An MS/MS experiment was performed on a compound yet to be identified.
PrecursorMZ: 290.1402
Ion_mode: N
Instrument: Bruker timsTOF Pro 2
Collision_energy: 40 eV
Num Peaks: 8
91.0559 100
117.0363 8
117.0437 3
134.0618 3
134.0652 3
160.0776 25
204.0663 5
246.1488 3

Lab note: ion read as [M-H]-, so M = 290.1402 + 1.0073 = 291.1475 Da.
Note: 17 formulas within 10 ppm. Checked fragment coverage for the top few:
C16H21NO4 +1.4 ppm, 98%
C9H18FN7O3 +6.7 ppm, 98%
C14H18FN5O -7.1 ppm, 91%
C16H22ClN3 -9.4 ppm, 91%
Rather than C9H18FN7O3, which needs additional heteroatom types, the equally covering C16H21NO4 is selected (+1.4 ppm, RDBE 7).
Subformula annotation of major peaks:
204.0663 C11H10NO3-, loss of C5H10O
160.0776 C10H10NO-, loss of C6H10O3
134.0618 C8H8NO-, loss of C8H12O3
117.0363 C8H5O-, loss of C8H15NO3
91.0559 C7H7-, loss of C9H13NO4
Putative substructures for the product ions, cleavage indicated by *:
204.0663 *CC(*)NC(=O)Cc1ccc(C(=O)O)cc1
134.0618 *NC(=O)Cc1ccc(*)cc1
91.0559 *Cc1ccc(*)cc1
Confirmed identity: rac-4-({[(1R,2S)-2-methyl-2-(propan-2-yloxy)cyclopropyl]carbamoyl}methyl)benzoic acid, C16H21NO4, c1cc(C(=O)O)ccc1CC(=O)NC1CC1(C)OC(C)C
